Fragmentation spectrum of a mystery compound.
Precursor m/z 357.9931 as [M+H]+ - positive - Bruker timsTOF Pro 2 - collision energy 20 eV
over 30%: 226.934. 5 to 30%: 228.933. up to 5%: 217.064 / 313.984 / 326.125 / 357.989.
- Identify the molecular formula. C13H12BrNO6
- Proposed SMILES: O=C(O)C1CN(C(=O)c2cc(Br)c3c(c2)OCO3)CCO1
